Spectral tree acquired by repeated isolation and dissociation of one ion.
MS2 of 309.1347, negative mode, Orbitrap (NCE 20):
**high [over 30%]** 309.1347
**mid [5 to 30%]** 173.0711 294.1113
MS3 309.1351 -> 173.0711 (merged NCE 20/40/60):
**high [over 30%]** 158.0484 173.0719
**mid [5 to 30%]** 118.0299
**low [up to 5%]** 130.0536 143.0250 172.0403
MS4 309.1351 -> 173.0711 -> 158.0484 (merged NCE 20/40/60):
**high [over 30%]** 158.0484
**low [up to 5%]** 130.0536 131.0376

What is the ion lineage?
C17H17N4O2- -(C7H8N2O)-> C10H9N2O- -(CH3)-> C9H6N2O-
Precursor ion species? [M-H]-. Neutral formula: C17H18N4O2. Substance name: 3-(4-methoxyphenyl)-N-[2-(1H-pyrrol-1-yl)ethyl]-1H-pyrazole-4-carboxamide. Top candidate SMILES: c1(-c2[nH]ncc2C(=O)NCCn2cccc2)ccc(OC)cc1.
